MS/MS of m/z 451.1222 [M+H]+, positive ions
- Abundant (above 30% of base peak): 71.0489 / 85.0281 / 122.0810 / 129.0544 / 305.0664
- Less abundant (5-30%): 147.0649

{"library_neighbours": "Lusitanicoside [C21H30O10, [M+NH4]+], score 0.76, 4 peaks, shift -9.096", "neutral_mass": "450.1162", "formula": "C21H22O11", "fragments": "129.0544 C6H9O3+; 85.0281 C4H5O2+; 71.0489 C4H7O+", "class": "Phenylpropanoids and polyketides > Flavonoids > Flavonoid glycosides", "np_class": "Shikimates and Phenylpropanoids / Flavonoids", "smiles": "CC1OC(OC2C(=O)c3c(O)cc(O)cc3OC2c2ccc(O)c(O)c2)C(O)C(O)C1O", "name": "Astilbin", "instrument": "Orbitrap ID-X", "collision_energy": "NCE 15"}
